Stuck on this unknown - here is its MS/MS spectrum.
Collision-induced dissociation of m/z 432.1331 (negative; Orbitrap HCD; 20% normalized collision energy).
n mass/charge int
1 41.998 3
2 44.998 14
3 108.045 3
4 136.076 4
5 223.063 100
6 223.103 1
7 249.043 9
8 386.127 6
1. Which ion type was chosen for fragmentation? [M+HCOO]-
2. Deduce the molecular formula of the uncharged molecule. C20H22ClN3O3
3. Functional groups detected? lactam; urea; benzene ring; aryl chloride
4. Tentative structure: C(=O)(NCC1CC(=O)N(c2ccc(Cl)cc2)C1)Nc1ccccc1OCC
